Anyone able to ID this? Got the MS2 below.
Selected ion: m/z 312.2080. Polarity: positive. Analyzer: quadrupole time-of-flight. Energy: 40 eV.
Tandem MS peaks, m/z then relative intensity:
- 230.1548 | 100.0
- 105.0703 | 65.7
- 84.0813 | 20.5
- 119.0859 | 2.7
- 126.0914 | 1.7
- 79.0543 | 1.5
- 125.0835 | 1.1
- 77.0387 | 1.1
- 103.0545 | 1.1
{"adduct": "[M+H]+", "precursor_ion": "C19H26N3O+", "fragments": "230.1548 C15H20NO+, 105.0703 C8H9+, 84.0813 C5H10N+", "formula": "C19H25N3O", "smiles": "Cc1ccc(CCC(=O)N2CCCC2Cn2ccnc2C)cc1"}
